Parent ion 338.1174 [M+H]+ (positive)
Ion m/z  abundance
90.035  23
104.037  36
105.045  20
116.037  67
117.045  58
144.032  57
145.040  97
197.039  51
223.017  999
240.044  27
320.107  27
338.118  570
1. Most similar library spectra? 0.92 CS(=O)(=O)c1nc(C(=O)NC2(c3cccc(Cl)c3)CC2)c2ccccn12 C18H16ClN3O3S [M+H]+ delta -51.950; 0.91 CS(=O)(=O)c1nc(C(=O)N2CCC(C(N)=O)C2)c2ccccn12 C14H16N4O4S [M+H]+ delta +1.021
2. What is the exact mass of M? 337.1096
3. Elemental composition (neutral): C15H19N3O4S
4. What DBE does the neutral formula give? 8
5. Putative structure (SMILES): CS(=O)(=O)c1nc(C(=O)NCC2CCCCO2)c2ccccn12
6. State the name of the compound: 3-methanesulfonyl-N-[(oxan-2-yl)methyl]imidazo[1,5-a]pyridine-1-carboxamide
7. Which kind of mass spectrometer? Bruker timsTOF Pro 2
8. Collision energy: 20/40/60 eV combined
9. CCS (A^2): 179.5
